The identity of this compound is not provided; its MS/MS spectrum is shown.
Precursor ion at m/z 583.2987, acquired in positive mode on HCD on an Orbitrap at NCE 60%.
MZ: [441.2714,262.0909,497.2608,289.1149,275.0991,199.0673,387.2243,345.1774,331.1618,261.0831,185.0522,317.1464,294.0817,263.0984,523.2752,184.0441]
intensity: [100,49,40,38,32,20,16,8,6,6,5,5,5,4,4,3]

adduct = [M]+
precursor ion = C37H44O4P+
fragments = 497.2608 C33H38O2P+; 441.2714 C31H38P+; 387.2243 C27H32P+; 345.1774 C24H26P+; 289.1149 C20H18P+; 275.0991 C19H16P+; 262.0909 C18H15P+; 199.0673 C13H12P+
formula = C37H44O4P+
groups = ketone; methoxy; benzene ring; long alkyl chain
name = mitoquinone
smiles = COC1=C(OC)C(=O)C(CCCCCCCCCC[P+](c2ccccc2)(c2ccccc2)c2ccccc2)=C(C)C1=O
